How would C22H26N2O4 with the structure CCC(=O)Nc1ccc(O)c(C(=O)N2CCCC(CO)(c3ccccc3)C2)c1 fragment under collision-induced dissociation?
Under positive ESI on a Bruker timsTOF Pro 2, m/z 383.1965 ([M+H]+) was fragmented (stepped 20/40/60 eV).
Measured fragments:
DOMINANT, >30% at m/z 91.055, 174.129, 192.067, 192.139, 383.197.
INTERMEDIATE, 5-30% at m/z 80.051, 82.067, 108.046, 164.072, 365.187.
MINOR, <5% at m/z 83.074, 129.071.
